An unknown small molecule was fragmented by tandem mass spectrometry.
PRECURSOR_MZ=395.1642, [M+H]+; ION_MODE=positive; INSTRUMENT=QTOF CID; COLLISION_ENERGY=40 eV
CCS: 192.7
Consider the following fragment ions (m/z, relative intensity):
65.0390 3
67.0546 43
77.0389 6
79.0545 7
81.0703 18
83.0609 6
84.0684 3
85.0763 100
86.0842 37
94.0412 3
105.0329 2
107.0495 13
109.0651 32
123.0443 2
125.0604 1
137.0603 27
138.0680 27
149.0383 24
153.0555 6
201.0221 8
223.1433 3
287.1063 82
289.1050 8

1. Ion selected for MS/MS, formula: C19H27N2O5S+
2. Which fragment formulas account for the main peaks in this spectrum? 287.1063 C12H19N2O4S+, 85.0763 C4H9N2+, 67.0546 C5H7+
3. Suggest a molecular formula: C19H26N2O5S
4. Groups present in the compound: amide; methoxy; sulfonamide; benzene ring; piperazine
5. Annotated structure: c1(OC)ccc(OC)cc1S(=O)(=O)N1CCN(C(=O)CC2C=CCC2)CC1
